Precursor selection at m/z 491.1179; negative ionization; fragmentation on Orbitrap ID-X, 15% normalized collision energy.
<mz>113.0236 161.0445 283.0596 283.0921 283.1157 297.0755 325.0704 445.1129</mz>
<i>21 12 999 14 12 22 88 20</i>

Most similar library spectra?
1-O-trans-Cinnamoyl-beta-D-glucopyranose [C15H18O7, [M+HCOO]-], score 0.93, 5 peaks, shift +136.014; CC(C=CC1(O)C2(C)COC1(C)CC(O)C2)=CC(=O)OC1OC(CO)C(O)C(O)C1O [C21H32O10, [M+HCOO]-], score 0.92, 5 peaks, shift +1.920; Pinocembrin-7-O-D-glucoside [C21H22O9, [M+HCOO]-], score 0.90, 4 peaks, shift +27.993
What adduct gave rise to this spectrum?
[M+HCOO]-
Which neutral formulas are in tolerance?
C23H23FO6S (-0.5 ppm), C17H21F6N2O3P (+0.7 ppm), C13H28Cl2N8OS2 (-1.7 ppm), C22H22O10 (-3.6 ppm); 157 CHNOPSFCl formulas within 5 ppm
Candidate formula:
C22H22O10
Best-matching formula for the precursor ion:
C23H23O12-
Diagnostic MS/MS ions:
113.0236 = hexuronic-acid or hexose ring fragment
Propose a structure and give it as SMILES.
COc1cc(OC2OC(CO)C(O)C(O)C2O)c2c(c1)C(=O)c1cc(C)cc(O)c1C2=O
Chemical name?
Rheochrysin
